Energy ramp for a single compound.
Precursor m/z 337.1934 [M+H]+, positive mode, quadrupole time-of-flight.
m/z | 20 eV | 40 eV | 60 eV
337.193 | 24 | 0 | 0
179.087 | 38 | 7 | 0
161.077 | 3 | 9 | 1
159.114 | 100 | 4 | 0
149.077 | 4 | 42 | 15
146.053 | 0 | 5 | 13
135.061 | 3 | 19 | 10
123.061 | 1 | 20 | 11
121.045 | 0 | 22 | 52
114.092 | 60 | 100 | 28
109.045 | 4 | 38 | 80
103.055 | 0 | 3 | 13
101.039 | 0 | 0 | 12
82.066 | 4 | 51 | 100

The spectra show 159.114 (C7H15N2O2+) as the strongest signal at low energy, with 82.066 (C5H8N+) taking its place at high energy.
1. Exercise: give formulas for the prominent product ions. 179.087 C11H12FO+; 159.114 C7H15N2O2+; 149.077 C10H10F+; 146.053 C10H7F+; 135.061 C9H8F+; 123.061 C8H8F+; 121.045 C8H6F+; 114.092 C6H12NO+
2. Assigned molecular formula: C18H25FN2O3
3. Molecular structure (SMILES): COC1CC(C(=O)NC2(c3ccc(F)cc3)CCOCC2)N(C)C1
